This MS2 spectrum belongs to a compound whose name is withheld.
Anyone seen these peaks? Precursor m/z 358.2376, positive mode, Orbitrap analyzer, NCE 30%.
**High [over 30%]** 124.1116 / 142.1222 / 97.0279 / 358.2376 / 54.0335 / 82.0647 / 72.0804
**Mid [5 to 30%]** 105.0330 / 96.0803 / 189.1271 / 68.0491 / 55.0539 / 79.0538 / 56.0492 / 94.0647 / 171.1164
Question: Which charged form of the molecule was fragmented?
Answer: [M+H]+
Question: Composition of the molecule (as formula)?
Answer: C22H31NO3
Question: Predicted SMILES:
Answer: C(C)N(CC)CC#CCOC(=O)C(O)(c1ccccc1)C1CCCCC1
Question: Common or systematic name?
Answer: oxybutynin
